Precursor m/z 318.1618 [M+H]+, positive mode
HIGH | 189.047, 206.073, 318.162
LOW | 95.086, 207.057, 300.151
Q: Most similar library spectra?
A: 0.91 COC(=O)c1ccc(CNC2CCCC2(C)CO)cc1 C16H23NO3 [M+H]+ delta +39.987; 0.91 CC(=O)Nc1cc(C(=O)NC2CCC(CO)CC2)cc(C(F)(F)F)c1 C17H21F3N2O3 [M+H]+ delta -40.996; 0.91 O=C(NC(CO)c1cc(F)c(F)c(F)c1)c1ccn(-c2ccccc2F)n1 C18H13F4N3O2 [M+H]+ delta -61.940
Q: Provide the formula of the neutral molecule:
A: C17H20FN3O2
Q: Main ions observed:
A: 206.073 C10H9FN3O+, 189.047 C10H6FN2O+, 95.086 C7H11+
Q: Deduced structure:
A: O=C(NC1CCC(CO)CC1)c1ccn(-c2ccc(F)cc2)n1
Q: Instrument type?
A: Bruker timsTOF Pro 2
Q: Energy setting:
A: 20 eV
Q: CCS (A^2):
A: 179.3
